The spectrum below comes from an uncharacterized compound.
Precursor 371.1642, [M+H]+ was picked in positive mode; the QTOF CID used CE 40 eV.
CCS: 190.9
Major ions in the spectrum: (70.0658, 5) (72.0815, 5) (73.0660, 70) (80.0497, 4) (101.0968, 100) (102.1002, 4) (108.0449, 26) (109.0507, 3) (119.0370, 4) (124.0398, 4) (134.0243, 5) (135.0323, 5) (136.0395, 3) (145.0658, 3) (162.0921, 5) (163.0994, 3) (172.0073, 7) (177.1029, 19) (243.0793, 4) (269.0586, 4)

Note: [M+H]+ assumed; M = 371.1642 - 1.0073 = 370.1569 Da.
Neutral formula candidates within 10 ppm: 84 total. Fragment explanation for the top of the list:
C17H26N2O5S +1.8 ppm, 98%
C19H23N4O2P +2.9 ppm, 98%
C18H19FN6O2 +4.2 ppm, 98%
Coverage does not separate C17H26N2O5S from C19H23N4O2P; the formula is C17H26N2O5S (+1.8 ppm, RDBE 6).
What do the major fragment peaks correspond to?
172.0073 C6H6NO3S+, loss of C11H21NO2
162.0921 C10H12NO+, loss of C7H15NO4S
135.0323 C7H5NO2+, loss of C10H22NO3S
134.0243 C7H4NO2+, loss of C10H23NO3S
108.0449 C6H6NO+, loss of C11H21NO4S
101.0968 C6H13O+, loss of C11H14N2O4S
73.0660 C4H9O+, loss of C13H18N2O4S
72.0815 C4H10N+, loss of C13H17NO5S
70.0658 C4H8N+, loss of C13H19NO5S; pyrrolinium (proline/pyrrolidine immonium)
Fragment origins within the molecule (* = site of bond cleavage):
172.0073 *Nc1cc(S(*)(=O)=O)ccc1O
135.0323 *C(=O)Nc1cc(*)ccc1O
134.0243 *C(=O)Nc1cc(*)ccc1O
108.0449 *Nc1cc(*)ccc1O
Formula C17H26N2O5S - structure CCOC(C(=O)Nc1cc(S(=O)(=O)N2CCCC2)ccc1O)C(C)C.
